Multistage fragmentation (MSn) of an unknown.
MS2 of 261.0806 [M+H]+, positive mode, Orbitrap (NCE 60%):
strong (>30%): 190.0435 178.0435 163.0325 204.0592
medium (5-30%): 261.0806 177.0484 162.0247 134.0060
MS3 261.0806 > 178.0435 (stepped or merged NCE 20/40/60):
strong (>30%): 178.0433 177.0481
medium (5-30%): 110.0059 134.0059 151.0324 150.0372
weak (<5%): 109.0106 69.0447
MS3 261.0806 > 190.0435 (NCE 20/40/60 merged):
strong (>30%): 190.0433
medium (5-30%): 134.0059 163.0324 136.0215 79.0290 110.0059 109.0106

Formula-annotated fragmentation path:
C12H13N4OS+ -(C4H5NO)-> C8H8N3S+
C12H13N4OS+ -(C3H5NO)-> C9H8N3S+
- From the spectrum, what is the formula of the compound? C12H12N4OS
- Connectivity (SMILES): O=C1CN(c2cc(-c3cccs3)ncn2)CCN1
